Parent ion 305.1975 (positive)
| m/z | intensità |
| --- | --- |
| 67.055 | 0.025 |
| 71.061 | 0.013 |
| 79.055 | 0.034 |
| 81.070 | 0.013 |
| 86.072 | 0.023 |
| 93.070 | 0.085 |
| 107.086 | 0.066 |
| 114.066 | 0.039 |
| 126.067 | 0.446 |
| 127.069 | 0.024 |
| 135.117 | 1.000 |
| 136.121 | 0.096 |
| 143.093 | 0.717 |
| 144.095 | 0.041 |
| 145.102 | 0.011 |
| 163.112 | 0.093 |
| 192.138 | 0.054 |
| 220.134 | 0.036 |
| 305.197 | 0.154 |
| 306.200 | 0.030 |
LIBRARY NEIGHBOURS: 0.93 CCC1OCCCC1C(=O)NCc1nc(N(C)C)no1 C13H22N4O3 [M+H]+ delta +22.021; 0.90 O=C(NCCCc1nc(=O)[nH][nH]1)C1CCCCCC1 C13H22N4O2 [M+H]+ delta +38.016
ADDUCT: [M+H-H2O]+
NEUTRAL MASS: 322.2005
FORMULA: C16H26N4O3
SMILES: CN(C)c1noc(CNC(=O)C2CC(O)(C3CCCCC3)C2)n1
INSTRUMENT: Bruker timsTOF Pro 2
COLLISION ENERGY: 20 eV
CCS: 186.9
